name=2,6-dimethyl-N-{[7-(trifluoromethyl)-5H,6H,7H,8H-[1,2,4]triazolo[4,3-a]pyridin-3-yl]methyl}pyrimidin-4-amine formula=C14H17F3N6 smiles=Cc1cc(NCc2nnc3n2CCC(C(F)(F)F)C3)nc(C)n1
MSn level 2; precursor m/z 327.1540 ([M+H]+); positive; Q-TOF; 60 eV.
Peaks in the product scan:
95.0615 85 C5H7N2+
103.0363 52 C5H5F2+
130.0471 40
132.0566 30 C7H6N3+
136.0880 999 C7H10N3+
172.0694 35 C7H8F2N3+
192.0754 61 C7H9F3N3+
204.0753 82 C8H9F3N3+
